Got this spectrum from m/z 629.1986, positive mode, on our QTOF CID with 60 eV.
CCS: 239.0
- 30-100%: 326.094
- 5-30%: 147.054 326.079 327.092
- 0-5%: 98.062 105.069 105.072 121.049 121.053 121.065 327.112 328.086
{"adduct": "[2M+Na]+", "neutral_mass": "303.1041", "formula": "C15H17N3O2S", "precursor_ion": "C30H34N6NaO4S2+", "smiles": "Cc1cccc(CSc2nnc(CN3CCCC3=O)o2)c1", "name": "1-[(5-{[(3-methylphenyl)methyl]sulfanyl}-1,3,4-oxadiazol-2-yl)methyl]pyrrolidin-2-one"}
